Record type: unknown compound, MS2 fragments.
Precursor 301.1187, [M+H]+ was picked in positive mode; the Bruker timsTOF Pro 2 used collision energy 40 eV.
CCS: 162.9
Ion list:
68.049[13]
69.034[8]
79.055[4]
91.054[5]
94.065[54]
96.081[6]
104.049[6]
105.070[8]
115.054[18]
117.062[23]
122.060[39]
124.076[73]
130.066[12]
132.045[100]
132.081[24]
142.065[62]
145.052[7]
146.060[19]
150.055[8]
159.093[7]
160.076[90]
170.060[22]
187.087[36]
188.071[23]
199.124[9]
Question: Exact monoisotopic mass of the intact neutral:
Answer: 300.1110
Question: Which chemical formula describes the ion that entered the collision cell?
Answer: C16H17N2O4+
Question: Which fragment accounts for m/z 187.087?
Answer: C11H11N2O+
Question: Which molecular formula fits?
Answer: C16H16N2O4
Question: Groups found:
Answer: carboxylic acid, amide, benzene ring
Question: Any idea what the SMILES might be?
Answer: C1CC1c1nc(C)c(C(=O)Nc2cccc(CC(=O)O)c2)o1
